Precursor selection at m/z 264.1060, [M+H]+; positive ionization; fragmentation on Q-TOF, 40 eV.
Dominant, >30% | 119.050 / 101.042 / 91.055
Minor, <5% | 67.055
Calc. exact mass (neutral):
263.0980
Which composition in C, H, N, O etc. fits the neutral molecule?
C14H17NO2S
Assigned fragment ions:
119.050 C8H7O+; 101.042 C5H9S+; 91.055 C7H7+
Which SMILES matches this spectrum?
O=C(NCC1CCSC1)C1Cc2ccccc2O1
Molecule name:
N-[(thiolan-3-yl)methyl]-2,3-dihydro-1-benzofuran-2-carboxamide
